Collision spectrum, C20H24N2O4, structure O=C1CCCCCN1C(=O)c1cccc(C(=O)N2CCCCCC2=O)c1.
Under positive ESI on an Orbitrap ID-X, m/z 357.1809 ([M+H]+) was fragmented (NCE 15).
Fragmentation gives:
96.0807	6
244.0965	100
262.1069	32
357.1801	17
